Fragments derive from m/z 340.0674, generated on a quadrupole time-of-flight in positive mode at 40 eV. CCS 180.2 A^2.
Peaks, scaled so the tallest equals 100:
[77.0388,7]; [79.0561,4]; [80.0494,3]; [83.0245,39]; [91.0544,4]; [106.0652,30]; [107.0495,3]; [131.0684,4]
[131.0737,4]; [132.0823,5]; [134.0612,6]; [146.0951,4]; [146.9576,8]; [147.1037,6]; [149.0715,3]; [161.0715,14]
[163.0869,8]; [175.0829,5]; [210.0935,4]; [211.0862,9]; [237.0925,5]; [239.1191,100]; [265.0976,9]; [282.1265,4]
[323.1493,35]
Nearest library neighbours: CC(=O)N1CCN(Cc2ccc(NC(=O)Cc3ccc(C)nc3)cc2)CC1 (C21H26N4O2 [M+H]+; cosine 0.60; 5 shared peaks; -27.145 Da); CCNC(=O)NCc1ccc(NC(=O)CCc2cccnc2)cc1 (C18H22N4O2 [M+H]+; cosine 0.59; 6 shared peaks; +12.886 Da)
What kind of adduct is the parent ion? [M+H]+
What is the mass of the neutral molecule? 339.0599
Neutral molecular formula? C15H17NO4S2
Which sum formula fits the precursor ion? C15H18NO4S2+
Are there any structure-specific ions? 91.0544 = benzyl/tropylium, 77.0388 = phenyl
Assigned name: 3-(3,5-dimethylphenyl)-2-(thiophene-3-sulfonamido)propanoic acid
Candidate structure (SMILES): c1sccc1S(=O)(=O)NC(Cc1cc(C)cc(C)c1)C(=O)O
